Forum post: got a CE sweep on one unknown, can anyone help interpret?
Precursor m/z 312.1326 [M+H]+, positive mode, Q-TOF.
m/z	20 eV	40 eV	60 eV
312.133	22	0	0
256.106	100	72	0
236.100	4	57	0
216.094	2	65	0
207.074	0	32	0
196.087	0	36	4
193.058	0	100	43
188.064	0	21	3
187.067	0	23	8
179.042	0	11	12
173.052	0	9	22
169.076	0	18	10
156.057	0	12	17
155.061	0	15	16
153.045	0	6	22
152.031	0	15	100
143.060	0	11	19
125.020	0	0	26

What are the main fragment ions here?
256.106 C12H13F3N3+; 236.100 C12H12F2N3+; 196.087 C12H10N3+; 187.067 C11H8FN2+; 169.076 C11H9N2+; 143.060 C9H7N2+
Which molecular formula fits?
C15H16F3N3O
Which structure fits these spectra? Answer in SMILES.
CCC(=O)N1CCN(c2ccc(C#N)cc2C(F)(F)F)CC1
